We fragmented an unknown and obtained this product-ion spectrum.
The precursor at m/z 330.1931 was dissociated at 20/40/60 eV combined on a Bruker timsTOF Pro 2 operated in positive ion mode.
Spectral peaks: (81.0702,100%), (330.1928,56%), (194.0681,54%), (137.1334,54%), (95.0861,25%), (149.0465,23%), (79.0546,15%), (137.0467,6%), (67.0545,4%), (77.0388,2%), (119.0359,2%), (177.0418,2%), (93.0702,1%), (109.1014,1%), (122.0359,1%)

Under [M+H]+, neutral M equals 330.1931 - 1.0073 = 329.1858 Da.
26 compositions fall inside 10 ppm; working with C17H23N5O2 (+2.0 ppm; RDBE 9).
Major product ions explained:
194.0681 C7H8N5O2+, loss of C10H16
149.0465 C6H5N4O+, loss of C11H19NO
137.1334 C10H17+, loss of C7H7N5O2
95.0861 C7H11+, loss of C10H13N5O2
81.0702 C6H9+, loss of C11H15N5O2
Cleaved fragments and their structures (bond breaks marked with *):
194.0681 *NC(=O)Cn1[nH]cc2c(=O)ncnc1-2
149.0465 *Cn1[nH]cc2c(=O)ncnc1-2
137.1334 *C1CC2CCC1(C)C2(C)C
Result: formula C17H23N5O2, SMILES CC1(C)C2CCC1(C)C(NC(=O)Cn1[nH]cc3c(=O)ncnc1-3)C2
